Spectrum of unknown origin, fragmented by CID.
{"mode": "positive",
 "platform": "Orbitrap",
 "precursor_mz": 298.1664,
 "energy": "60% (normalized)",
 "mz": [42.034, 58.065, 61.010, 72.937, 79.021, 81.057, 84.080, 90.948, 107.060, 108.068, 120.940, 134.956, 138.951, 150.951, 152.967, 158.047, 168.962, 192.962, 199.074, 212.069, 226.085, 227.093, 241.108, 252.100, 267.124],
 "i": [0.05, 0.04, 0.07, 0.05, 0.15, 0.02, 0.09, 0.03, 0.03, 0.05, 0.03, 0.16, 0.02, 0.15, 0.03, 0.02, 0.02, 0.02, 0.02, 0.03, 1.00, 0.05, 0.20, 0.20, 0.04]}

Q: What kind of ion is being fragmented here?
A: [M+H]+
Q: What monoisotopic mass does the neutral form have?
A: 297.1590
Q: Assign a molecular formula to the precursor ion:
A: C16H20N5O+
Q: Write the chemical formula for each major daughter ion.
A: 267.124 C15H15N4O+, 252.100 C14H12N4O+, 241.108 C13H13N4O+, 227.093 C12H11N4O+, 226.085 C12H10N4O+, 84.080 C5H10N+, 58.065 C3H8N+, 42.034 C2H4N+
Q: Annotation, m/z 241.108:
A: C13H13N4O+
Q: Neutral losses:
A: CH5N (methylamine) to 267.124
Q: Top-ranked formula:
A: C16H19N5O
Q: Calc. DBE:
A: 10
Q: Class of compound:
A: Organic nitrogen compounds > Organonitrogen compounds > Amines
Q: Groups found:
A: tertiary amine, aniline nitrogen, benzene ring, piperazine
Q: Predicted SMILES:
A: c12ccccc1N(C)c1cc(N3CCN(C)CC3)nnc1O2
Q: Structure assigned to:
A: Pipofezine
